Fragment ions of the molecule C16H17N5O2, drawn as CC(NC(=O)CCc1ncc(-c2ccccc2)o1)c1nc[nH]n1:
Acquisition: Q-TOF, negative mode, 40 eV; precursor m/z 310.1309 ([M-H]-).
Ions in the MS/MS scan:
77.040 51
82.029 29
94.041 999
109.040 34
111.068 402
119.050 28
120.045 327
154.066 294
172.077 454
187.086 117
188.071 75
215.083 648
